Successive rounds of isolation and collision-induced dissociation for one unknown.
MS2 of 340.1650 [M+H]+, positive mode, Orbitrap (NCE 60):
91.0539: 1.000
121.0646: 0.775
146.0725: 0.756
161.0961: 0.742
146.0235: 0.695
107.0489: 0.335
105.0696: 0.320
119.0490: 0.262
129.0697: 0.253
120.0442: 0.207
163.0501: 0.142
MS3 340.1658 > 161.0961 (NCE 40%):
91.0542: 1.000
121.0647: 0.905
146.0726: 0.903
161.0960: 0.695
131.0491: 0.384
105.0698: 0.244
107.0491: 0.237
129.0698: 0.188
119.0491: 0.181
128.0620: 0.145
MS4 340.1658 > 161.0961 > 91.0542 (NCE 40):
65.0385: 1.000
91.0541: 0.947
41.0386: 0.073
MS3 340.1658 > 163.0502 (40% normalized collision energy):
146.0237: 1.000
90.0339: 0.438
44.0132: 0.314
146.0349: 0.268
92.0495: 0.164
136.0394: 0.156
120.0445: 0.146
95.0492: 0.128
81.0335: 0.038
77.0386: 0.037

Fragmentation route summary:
C19H22N3O3+ -(C8H9N3O2)-> C11H13O+ -(C4H6O)-> C7H7+
C19H22N3O3+ -(C11H15NO)-> C8H7N2O2+
Q: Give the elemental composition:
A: C19H21N3O3
Q: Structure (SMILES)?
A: COc1ccc(C2CCN(C(=O)Nc3ccc(C(N)=O)cc3)C2)cc1
